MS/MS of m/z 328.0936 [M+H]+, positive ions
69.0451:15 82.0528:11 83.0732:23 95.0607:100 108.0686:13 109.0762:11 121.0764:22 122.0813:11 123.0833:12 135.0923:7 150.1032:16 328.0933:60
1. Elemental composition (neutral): C14H15F2N3O2S
2. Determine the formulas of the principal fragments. 121.0764 C7H9N2+; 109.0762 C6H9N2+; 108.0686 C6H8N2+; 95.0607 C5H7N2+; 83.0732 C5H9N+; 82.0528 C4H6N2+; 69.0451 C3H5N2+
3. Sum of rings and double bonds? 8
4. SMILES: [nH]1ccnc1C1CCCN(S(=O)(=O)c2cc(F)cc(F)c2)C1
5. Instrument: Bruker timsTOF Pro 2
6. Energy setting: 40 eV
7. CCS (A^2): 169.7
